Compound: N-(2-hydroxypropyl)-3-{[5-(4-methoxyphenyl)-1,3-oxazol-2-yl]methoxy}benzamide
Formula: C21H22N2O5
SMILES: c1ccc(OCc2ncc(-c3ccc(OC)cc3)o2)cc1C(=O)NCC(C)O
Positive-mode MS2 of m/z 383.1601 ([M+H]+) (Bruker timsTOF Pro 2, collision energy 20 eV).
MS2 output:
S (30-100%): 188.0713 [C11H10NO2+]	308.0925 [C18H14NO4+]	383.1607 [C21H23N2O5+]
M (5-30%): 133.0653	326.1032	365.1504 [C21H21N2O4+]
CCS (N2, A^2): 197.3
